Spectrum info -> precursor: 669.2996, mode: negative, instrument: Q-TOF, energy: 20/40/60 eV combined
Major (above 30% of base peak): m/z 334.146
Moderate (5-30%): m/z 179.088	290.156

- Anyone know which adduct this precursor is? [2M-H]-
- Molecular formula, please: C18H22FNO4
- Compound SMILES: O=C(O)C1CCCN(C(=O)C2(c3cccc(F)c3)CCOCC2)C1
